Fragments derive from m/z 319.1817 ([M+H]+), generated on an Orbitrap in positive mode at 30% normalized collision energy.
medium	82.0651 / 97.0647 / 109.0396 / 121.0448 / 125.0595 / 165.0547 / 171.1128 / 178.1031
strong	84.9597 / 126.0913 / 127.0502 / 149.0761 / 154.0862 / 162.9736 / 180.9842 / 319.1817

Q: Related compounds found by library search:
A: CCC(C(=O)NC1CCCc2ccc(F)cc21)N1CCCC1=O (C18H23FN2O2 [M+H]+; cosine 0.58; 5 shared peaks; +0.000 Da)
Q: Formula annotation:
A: C18H23FN2O2
Q: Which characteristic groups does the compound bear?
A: amide, secondary amine, benzene ring, pyrrolidine, aryl fluoride
Q: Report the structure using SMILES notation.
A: O=C(NCC1(c2ccc(F)cc2)CC1)C12CNCC1CCOC2
